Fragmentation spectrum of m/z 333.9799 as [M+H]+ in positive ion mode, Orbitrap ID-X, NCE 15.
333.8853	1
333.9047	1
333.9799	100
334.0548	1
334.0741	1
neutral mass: 332.9725
formula: C11H7BrF3N3O
